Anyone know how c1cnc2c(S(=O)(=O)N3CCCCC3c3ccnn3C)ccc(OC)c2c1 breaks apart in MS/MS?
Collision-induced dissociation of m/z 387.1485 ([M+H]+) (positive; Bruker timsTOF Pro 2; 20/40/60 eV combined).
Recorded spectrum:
115.042,3|128.050,3|131.037,4|143.037,13|146.061,28|149.108,17|
158.061,39|174.056,63|206.028,7|222.023,14|291.080,6|387.149,100
Collision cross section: 178.8
